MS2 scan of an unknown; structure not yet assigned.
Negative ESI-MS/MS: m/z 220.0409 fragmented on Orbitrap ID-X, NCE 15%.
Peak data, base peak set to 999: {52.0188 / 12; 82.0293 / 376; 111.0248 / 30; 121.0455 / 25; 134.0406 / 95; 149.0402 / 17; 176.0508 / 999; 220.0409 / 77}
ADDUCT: [M-H]-
NEUTRAL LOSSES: CO2 (carbon dioxide) to 176.0508
FORMULA: C11H8FNO3
SMILES: Cc1onc(-c2ccc(F)cc2)c1C(=O)O
